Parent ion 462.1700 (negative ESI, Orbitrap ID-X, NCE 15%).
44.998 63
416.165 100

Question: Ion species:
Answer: [M+HCOO]-
Question: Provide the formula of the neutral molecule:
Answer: C21H27N3O4S
Question: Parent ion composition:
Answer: C22H28N3O6S-
Question: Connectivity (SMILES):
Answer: CC1CN(CCNC(=O)c2cccc(S(=O)(=O)N(C)c3ccccc3)c2)CCO1
